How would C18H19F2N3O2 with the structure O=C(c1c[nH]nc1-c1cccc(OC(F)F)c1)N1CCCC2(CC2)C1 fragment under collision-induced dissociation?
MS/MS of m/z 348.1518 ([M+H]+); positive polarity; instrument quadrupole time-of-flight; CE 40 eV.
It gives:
+++ (over 30%): 237.0475. ++ (5 to 30%): 189.0467,187.0513,171.0559,169.0407,141.0457,112.1127,110.0972.
Collision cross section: 176.5
